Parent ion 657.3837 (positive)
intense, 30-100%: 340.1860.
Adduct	[2M+Na]+
Formula	C15H23N7O
Fragments	340.1860 C15H23N7NaO+
Instrument	Bruker timsTOF Pro 2
Collision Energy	20 eV
